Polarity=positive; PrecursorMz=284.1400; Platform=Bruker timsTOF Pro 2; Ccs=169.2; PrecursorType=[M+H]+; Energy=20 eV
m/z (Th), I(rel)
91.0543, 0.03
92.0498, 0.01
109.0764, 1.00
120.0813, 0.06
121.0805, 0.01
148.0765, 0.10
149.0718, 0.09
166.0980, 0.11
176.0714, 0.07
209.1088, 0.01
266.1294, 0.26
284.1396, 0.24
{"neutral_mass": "283.1321", "formula": "C16H17N3O2", "precursor_ion": "C16H18N3O2+", "fragments": "266.1294 C16H16N3O+, 166.0980 C8H12N3O+, 149.0718 C8H9N2O+, 148.0765 C9H10NO+, 109.0764 C6H9N2+", "smiles": "Cc1ccnc(NC(=O)CNC(=O)Cc2ccccc2)c1"}
